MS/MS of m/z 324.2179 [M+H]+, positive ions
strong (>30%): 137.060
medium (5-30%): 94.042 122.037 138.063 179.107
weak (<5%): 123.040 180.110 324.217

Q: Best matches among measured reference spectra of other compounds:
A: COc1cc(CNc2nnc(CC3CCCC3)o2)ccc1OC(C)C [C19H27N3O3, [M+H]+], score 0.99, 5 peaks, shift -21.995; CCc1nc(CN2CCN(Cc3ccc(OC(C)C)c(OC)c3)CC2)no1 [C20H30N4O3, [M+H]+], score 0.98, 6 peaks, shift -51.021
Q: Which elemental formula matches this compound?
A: C18H29NO4
Q: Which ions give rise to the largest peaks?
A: 179.107 C11H15O2+, 137.060 C8H9O2+, 122.037 C7H6O2+, 94.042 C6H6O+
Q: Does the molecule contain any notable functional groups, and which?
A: methoxy, tertiary amine, benzene ring, pyrrolidine
Q: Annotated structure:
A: COCC1CC(OC)CN1Cc1ccc(OC(C)C)c(OC)c1
Q: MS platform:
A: Bruker timsTOF Pro 2
Q: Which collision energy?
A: stepped 20/40/60 eV
Q: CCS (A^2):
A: 181.4
